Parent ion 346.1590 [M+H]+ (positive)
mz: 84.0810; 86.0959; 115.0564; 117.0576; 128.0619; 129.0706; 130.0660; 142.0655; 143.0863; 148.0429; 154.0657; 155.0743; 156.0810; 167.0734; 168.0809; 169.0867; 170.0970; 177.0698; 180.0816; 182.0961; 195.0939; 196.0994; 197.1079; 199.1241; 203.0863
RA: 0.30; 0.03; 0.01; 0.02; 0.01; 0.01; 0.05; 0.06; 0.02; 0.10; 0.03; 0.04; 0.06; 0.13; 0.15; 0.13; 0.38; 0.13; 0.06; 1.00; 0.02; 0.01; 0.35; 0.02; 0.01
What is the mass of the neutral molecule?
345.1511
Suggest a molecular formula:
C18H23N3O2S
functional_groups:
sulfonamide, benzene ring, indole, piperidine
Enter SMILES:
O=S(=O)(N1CC=C(c2c[nH]c3ccccc23)CC1)N1CCCCC1
Instrument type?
Bruker timsTOF Pro 2
Which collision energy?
40 eV
CCS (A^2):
177.2
